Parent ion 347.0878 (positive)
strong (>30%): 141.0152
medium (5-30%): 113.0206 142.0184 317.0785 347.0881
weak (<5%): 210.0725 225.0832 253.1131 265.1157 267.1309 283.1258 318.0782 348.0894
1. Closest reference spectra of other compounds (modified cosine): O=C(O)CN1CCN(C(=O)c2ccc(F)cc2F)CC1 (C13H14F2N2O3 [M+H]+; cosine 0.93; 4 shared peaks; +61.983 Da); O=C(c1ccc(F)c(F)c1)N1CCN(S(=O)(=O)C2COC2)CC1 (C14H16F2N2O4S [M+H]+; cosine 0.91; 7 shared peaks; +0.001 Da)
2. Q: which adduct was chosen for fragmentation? [M+H]+
3. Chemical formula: C14H16F2N2O4S
4. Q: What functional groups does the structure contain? amide; sulfonamide; benzene ring; piperazine; aryl fluoride
5. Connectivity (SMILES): O=C(c1c(F)cccc1F)N1CCN(S(=O)(=O)C2COC2)CC1
6. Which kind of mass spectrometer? Bruker timsTOF Pro 2
7. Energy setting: 20/40/60 eV combined
8. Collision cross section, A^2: 175.0
